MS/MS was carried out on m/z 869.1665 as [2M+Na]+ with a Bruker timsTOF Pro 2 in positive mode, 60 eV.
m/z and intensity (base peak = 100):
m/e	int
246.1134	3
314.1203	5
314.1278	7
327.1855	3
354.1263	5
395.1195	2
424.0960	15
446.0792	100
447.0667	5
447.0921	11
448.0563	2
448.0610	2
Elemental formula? C21H17N3O5S. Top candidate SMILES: O=C(c1ccc(NS(=O)(=O)c2cccc([N+](=O)[O-])c2)cc1)N1CCc2ccccc21.
